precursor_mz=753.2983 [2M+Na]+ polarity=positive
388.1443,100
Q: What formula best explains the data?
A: C21H20FN3O2
Q: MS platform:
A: Bruker timsTOF Pro 2
Q: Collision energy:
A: 20 eV
Q: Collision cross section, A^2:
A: 260.1
